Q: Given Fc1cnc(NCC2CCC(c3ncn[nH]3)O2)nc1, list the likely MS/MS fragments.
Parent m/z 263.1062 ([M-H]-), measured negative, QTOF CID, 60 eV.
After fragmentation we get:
68.0254 [3] = C2H2N3-, 81.0336 [10] = C5H5O-, 82.0421 [3], 85.0205 [2], 92.0260 [10], 94.0424 [4], 96.0194 [4] = C3H2N3O-, 107.0494 [14], 108.0577 [100], 112.0320 [10] = C4H3FN3-
